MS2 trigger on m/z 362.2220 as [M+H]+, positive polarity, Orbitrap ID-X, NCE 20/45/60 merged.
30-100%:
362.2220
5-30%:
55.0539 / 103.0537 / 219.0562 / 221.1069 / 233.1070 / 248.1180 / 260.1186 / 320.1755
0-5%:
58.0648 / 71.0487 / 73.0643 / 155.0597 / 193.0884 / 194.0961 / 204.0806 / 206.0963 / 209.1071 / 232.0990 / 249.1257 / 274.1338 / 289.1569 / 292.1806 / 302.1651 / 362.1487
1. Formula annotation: C23H27N3O
2. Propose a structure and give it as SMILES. CC(C)N(CCCCO)c1cnc(-c2ccccc2)c(-c2ccccc2)n1
